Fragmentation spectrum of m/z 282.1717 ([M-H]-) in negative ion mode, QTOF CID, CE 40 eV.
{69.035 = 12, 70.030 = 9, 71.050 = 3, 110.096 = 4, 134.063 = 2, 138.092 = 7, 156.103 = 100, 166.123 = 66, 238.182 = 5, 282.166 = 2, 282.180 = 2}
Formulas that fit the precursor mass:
C12H26FNO5 (-1.9 ppm), C15H25NO4 (+2.2 ppm), C9H26N5O3P (+5.8 ppm), C16H26FNS (+7.0 ppm); 11 CHNOPSFCl formulas within 10 ppm
What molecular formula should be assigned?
C15H25NO4
SMILES:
C(OC(C)C(=O)N1CCCCC1CCC(=O)O)C1CC1
